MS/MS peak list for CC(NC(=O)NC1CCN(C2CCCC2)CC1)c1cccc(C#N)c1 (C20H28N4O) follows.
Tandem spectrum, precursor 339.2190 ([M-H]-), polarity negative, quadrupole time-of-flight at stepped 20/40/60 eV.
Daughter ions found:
- INTENSE [over 30%]: 102.0355; 339.2198
- MODERATE [5 to 30%]: 145.0758; 171.0558
